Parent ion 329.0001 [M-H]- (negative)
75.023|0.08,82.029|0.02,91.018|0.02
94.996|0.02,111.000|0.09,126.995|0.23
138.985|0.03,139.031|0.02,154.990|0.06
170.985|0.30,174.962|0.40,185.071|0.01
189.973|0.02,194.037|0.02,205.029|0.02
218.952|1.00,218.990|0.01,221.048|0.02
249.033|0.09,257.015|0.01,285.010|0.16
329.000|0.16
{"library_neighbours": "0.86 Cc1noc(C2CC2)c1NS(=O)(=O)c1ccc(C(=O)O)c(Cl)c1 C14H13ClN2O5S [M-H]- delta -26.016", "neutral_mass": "330.0077", "formula": "C12H11ClN2O5S", "fragments": "285.010 C11H10ClN2O3S-; 218.952 C7H4ClO4S-; 174.962 C6H4ClO2S-; 126.995 C6H4ClO-; 111.000 C6H4Cl-", "smiles": "c1c(S(=O)(=O)Nc2cnoc2CC)ccc(C(=O)O)c1Cl", "name": "2-chloro-4-[(5-ethyl-1,2-oxazol-4-yl)sulfamoyl]benzoic acid", "instrument": "Orbitrap ID-X", "collision_energy": "NCE 15/20/60 merged"}
